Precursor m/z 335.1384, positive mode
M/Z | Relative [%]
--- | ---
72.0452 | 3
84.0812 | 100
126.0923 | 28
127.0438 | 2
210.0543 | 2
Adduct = [M+H]+
Formula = C15H18F4N2O2
Fragments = 126.0923 C7H12NO+; 84.0812 C5H10N+
Smiles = CC(=O)N1CCC(Nc2cc(F)ccc2OCC(F)(F)F)CC1
Name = 1-(4-{[5-fluoro-2-(2,2,2-trifluoroethoxy)phenyl]amino}piperidin-1-yl)ethan-1-one
Instrument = Bruker timsTOF Pro 2
Collision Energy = 40 eV
Ccs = 170.9
